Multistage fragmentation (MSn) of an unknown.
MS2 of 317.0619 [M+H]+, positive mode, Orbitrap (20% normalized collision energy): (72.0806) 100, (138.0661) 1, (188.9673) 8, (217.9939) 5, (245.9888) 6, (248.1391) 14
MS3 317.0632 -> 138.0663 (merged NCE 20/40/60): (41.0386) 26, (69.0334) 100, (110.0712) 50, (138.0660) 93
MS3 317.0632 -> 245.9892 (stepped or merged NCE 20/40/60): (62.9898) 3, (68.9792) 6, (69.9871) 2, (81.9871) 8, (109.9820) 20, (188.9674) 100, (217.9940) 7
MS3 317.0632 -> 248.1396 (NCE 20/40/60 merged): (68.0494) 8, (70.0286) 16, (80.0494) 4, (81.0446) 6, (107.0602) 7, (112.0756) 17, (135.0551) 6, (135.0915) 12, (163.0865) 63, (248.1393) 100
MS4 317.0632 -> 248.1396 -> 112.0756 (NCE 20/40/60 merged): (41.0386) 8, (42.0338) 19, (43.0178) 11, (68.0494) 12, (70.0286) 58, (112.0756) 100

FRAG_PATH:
C12H17N2O4S2+ -(C4H9N)-> C8H8NO4S2+
1. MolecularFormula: C12H16N2O4S2
2. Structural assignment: CS(=O)(=O)c1cc(C(=O)NCC(=O)N2CCCC2)cs1
3. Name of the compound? 5-methanesulfonyl-N-[2-oxo-2-(pyrrolidin-1-yl)ethyl]thiophene-3-carboxamide
